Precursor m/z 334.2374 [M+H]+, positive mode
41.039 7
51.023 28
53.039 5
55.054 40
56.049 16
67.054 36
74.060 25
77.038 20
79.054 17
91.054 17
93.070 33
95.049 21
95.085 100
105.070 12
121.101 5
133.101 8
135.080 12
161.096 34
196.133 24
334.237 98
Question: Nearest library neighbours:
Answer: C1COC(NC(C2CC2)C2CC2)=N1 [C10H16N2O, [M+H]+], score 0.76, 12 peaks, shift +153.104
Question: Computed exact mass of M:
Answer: 333.2304
Question: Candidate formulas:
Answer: C18H33F2NS (-0.2 ppm), C20H31NO3 (-0.8 ppm), C13H31N7OS (-2.9 ppm), C17H32FNO4 (-4.2 ppm); 7 CHNOPSFCl formulas within 5 ppm
Question: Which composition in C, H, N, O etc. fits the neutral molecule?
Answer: C20H31NO3
Question: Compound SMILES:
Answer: Cc1cccc(C)c1OCC(O)CNC1CCCC12CCOCC2
Question: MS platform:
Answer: Orbitrap ID-X, MSn scans merged into one pseudo-MS2
Question: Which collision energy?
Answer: NCE 20/40/45/60 merged
